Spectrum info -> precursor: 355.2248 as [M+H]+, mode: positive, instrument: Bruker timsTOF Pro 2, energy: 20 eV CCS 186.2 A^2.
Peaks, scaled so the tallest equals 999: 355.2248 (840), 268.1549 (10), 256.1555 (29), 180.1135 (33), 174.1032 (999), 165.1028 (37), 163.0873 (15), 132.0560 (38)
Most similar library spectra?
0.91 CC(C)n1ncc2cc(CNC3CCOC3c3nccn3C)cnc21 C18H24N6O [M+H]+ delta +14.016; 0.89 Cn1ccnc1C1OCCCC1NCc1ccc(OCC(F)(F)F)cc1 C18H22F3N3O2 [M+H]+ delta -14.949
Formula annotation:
C19H26N6O
Known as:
(2S,3S)-2-(1-methyl-1H-imidazol-2-yl)-N-{[1-(propan-2-yl)-1H-pyrazolo[3,4-b]pyridin-5-yl]methyl}oxan-3-amine
Translate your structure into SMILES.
CC(C)n1ncc2cc(CNC3CCCOC3c3nccn3C)cnc21
